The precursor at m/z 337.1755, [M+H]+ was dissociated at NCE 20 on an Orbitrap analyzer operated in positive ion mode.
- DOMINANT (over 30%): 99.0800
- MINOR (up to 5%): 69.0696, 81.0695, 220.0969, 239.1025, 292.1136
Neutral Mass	336.1685
Formula	C17H24N2O5
Rdbe	7
Smiles	COC(=O)CCCNC(=O)c1ccc(OCC2CCOCC2)nc1
